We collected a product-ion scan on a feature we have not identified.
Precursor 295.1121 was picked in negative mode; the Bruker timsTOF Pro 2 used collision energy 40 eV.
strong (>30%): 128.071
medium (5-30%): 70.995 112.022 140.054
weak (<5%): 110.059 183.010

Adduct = [M-H]-
Formula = C14H20N2O3S
Smiles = Cc1nc(CCCC(=O)N2CCC(C(=O)O)CC2)cs1
Name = 1-[4-(2-methyl-1,3-thiazol-4-yl)butanoyl]piperidine-4-carboxylic acid
